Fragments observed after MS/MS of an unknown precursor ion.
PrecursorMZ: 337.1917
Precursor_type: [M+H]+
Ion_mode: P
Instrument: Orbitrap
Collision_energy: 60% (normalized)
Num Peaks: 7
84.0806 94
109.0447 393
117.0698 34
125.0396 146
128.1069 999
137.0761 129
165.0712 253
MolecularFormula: C18H25FN2O3. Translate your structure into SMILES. O1CCCC(NC(=O)C(C)(C)N2CCOCC2)c2ccc(F)cc21.
